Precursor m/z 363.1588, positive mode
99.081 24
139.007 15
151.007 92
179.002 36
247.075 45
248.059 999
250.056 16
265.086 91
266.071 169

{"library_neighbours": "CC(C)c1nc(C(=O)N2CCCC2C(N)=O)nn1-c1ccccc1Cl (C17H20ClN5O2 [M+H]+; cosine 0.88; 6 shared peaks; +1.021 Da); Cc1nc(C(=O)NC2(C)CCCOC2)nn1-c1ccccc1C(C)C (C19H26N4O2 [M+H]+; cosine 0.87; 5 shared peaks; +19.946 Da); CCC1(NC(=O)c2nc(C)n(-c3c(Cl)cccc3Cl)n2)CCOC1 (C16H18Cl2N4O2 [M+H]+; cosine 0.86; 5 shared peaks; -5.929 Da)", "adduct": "[M+H]+", "formula": "C18H23ClN4O2", "fragments": "265.086 C12H14ClN4O+, 248.059 C12H11ClN3O+", "smiles": "CCC1(NC(=O)c2nc(C(C)C)n(-c3ccccc3Cl)n2)CCOC1", "name": "1-(2-chlorophenyl)-N-(3-ethyloxolan-3-yl)-5-(propan-2-yl)-1H-1,2,4-triazole-3-carboxamide", "instrument": "Bruker timsTOF Pro 2", "collision_energy": "40 eV", "ccs": "189.9"}
